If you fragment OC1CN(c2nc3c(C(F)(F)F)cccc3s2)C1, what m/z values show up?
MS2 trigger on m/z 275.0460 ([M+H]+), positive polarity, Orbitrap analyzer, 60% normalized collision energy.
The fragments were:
- short, 0-5%: 180.0113 / 191.0071 [C9H4FN2S+] / 189.0115 [C9H5N2OS+] / 162.0008
- medium, 5-30%: 229.0241 / 255.0397 [C11H9F2N2OS+] / 184.0026 [C8H4F2NS+]
- tall, 30-100%: 211.0135 [C9H5F2N2S+]
